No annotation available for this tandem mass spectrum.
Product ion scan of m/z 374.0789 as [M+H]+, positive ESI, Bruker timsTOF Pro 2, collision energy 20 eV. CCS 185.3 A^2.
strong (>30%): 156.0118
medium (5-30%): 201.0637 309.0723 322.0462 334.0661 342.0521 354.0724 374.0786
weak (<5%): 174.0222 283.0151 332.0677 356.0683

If [M+H]+ is correct, the neutral compound is 374.0789 - 1.0073 = 373.0716 Da.
Against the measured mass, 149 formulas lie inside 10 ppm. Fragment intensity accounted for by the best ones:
C17H18ClF2NO2S +0.4 ppm, 100%
C16H18F2NO3PS +0.8 ppm, 100%
C12H15F4N3O4S -0.8 ppm, 99%
C15H14F3N3O3S +2.2 ppm, 100%
C13H19F3NO4PS -2.2 ppm, 99%
Parsimony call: C15H14F3N3O3S (+2.2 ppm, RDBE 9) beats C17H18ClF2NO2S, which covers the fragments equally but needs more heteroatom kinds.
Assigned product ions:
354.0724 C15H14F2N3O3S+, loss of hydrogen fluoride (FH)
342.0521 C14H11F3N3O2S+, loss of methanol (CH4O)
334.0661 C15H13FN3O3S+, loss of F2H2
322.0462 C14H10F2N3O2S+, loss of CH5FO
201.0637 C9H8F3N2+, loss of C6H7NO3S
156.0118 C6H6NO2S+, loss of C9H9F3N2O
Which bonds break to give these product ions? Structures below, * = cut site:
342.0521 *Cc1nc(C(=O)Nc2ccc(NC(C)=O)cc2C(F)(F)F)cs1
156.0118 *C(=O)c1csc(COC)n1
The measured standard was N-[4-acetamido-2-(trifluoromethyl)phenyl]-2-(methoxymethyl)-1,3-thiazole-4-carboxamide (C15H14F3N3O3S), SMILES COCc1nc(C(=O)Nc2ccc(NC(C)=O)cc2C(F)(F)F)cs1.
